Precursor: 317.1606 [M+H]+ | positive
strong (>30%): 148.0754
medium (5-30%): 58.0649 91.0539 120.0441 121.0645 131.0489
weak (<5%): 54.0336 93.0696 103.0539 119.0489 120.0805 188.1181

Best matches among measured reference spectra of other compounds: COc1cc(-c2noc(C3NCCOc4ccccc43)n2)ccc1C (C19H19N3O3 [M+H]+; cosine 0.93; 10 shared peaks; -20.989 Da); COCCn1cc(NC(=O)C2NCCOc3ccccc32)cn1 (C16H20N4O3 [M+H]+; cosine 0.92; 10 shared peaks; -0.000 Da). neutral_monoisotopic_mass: 316.1535. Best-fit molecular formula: C16H20N4O3. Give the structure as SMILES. CC(=O)NC(C)(C)c1noc(C2NCCOc3ccccc32)n1. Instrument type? Orbitrap ID-X. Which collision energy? NCE 60%.
